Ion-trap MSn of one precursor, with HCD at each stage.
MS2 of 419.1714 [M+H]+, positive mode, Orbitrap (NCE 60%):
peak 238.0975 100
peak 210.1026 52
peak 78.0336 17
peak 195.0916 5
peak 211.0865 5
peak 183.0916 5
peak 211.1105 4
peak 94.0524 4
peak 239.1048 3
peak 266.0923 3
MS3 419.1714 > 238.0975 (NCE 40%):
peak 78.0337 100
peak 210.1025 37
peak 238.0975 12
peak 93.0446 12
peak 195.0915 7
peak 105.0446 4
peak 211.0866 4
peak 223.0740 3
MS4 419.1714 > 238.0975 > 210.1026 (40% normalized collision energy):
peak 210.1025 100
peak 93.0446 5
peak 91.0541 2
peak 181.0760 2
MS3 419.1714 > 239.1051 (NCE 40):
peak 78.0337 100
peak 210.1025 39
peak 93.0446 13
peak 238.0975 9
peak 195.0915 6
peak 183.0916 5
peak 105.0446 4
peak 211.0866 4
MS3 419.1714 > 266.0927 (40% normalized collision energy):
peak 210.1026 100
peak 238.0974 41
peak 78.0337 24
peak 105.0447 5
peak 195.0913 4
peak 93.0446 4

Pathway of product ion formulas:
C23H23N4O4+ -(C9H11NO3)-> C14H12N3O+ -(CO)-> C13H12N3+
C23H23N4O4+ -(C9H10NO3)-> C14H13N3O+
C23H23N4O4+ -(C8H11NO2)-> C15H12N3O2+
Formula: C23H22N4O4
Smiles: COc1ccc(OC)c(NC(=O)Cn2c(=O)n(-c3ccc(C)cc3)c3ncccc32)c1
Name: N-(2,5-DIMETHOXYPHENYL)-2-[3-(4-METHYLPHENYL)-2-OXO-1H,2H,3H-IMIDAZO[4,5-B]PYRIDIN-1-YL]ACETAMIDE
